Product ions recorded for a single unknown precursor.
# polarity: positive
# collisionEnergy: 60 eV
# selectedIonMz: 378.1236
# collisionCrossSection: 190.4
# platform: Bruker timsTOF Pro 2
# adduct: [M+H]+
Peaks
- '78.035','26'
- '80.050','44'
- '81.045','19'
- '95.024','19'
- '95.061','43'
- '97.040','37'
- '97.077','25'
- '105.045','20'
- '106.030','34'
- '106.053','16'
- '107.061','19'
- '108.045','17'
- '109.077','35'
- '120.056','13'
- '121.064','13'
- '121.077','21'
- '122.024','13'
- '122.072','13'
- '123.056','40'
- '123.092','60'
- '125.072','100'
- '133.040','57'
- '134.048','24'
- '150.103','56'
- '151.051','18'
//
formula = C16H19N5O4S
smiles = CCn1cc(C2CN(S(=O)(=O)c3cnc4onc(C)c4c3)CCO2)cn1
